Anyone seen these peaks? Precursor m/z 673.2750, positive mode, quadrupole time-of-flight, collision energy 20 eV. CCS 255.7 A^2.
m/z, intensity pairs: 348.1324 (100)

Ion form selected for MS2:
[2M+Na]+
Formula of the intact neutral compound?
C18H19N3O3
What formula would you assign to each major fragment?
348.1324 C18H19N3NaO3+
